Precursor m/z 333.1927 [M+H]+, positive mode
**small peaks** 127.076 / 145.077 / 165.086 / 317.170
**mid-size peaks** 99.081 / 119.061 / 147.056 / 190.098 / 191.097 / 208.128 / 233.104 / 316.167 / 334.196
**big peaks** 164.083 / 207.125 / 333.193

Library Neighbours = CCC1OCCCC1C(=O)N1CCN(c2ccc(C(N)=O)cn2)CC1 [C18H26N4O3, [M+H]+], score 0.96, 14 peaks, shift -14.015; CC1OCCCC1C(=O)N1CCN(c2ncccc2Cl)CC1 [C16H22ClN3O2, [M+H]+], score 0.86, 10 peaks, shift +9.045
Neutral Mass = 332.1848
Formula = C17H24N4O3
Smiles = CC1OCCCC1C(=O)N1CCN(c2ccc(C(N)=O)cn2)CC1
Instrument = Bruker timsTOF Pro 2
Collision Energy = stepped 20/40/60 eV
Ccs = 182.4
